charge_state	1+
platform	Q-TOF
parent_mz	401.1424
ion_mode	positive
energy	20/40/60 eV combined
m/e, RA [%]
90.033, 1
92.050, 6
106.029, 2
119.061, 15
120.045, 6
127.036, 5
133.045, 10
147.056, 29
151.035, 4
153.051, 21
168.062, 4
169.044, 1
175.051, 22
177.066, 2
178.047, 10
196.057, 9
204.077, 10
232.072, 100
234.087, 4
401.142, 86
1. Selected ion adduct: [M+H]+
2. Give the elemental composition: C20H18F2N4O3
3. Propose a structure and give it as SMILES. c1(F)ccc(F)c2c1CN(C(=O)c1cnc3c(c1C)c(=O)n(C)c(=O)n3C)CC2
